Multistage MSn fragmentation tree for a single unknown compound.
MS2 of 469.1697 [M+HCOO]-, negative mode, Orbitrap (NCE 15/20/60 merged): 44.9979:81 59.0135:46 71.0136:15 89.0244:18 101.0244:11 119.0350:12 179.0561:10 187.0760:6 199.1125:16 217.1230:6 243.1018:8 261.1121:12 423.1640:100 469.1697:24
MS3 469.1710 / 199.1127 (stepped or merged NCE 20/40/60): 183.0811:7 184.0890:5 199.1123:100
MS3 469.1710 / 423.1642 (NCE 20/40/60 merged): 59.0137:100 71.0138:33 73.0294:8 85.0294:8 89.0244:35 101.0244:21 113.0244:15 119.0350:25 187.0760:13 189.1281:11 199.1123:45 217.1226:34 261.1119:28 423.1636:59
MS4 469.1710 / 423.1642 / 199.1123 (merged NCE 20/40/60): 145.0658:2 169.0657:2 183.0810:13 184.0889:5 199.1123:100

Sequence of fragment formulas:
C22H29O11-, minus C8H14O10 gives C14H15O-
C22H29O11-, minus CH2O2 gives C21H27O9-, minus C7H12O8 gives C14H15O-
Formula	C21H28O9
Class	Organooxygen compounds / Carbohydrates and carbohydrate conjugates
Np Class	Terpenoids > Sesquiterpenoids > Guaiane sesquiterpenoids
Smiles	OC1C(CO)OC(OCC2=CC(=O)C3=C(C)CCC4C(C)C(=O)OC4C23)C(O)C1O
Name	Crepidiaside B
Reported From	Cichorium intybus, Cichorium endivia, Lactuca virosa, Cichorium pumilum, among others
